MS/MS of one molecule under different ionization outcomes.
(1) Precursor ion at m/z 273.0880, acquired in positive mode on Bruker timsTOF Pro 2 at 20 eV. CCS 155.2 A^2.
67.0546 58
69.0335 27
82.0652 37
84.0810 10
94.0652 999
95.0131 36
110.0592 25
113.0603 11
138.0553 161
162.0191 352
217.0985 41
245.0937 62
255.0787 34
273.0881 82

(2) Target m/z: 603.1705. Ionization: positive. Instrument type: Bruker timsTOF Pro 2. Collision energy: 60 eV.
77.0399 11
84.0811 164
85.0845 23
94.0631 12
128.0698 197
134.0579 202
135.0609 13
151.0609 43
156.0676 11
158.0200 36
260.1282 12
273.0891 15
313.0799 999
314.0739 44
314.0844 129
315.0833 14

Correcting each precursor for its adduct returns 290.0913 from 273.0880 as [M+H-H2O]+; 290.0906 from 603.1705 as [2M+Na]+.
formula: C14H14N2O5
fragments: from the [M+H-H2O]+ precursor, 245.0937 C13H13N2O3+; 162.0191 C8H4NO3+; 138.0553 C7H8NO2+; 94.0652 C6H8N+; 67.0546 C5H7+
smiles: O=C(O)C1CCCN(C(=O)c2cc(-c3ccco3)on2)C1
